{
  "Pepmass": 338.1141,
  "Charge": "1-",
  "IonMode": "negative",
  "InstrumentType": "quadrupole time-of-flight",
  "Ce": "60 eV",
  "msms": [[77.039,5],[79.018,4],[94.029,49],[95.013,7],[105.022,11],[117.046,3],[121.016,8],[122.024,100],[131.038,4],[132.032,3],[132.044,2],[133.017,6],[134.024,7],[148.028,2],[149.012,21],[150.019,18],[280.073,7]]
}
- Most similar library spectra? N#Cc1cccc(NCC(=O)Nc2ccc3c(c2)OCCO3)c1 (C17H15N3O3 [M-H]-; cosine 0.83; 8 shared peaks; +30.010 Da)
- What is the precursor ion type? [M-H]-
- Empirical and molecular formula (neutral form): C18H17N3O4
- Elemental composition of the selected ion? C18H16N3O4-
- Suggested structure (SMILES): COc1ccc(NC(=O)c2nn(-c3ccccc3)cc2O)cc1OC
